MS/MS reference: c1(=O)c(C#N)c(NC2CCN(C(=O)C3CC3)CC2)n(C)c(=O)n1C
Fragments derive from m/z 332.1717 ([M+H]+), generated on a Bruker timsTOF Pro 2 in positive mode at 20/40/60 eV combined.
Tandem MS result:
• 264.147  100.0 [C12H18N5O2+]
• 332.172  31.7 [C16H22N5O3+]
• 181.073  21.5 [C7H9N4O2+]
• 84.081  20.4 [C5H10N+]
• 152.108  9.4 [C9H14NO+]
• 249.099  3.7
• 69.034  3.2 [C4H5O+]
CCS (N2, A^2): 176.3
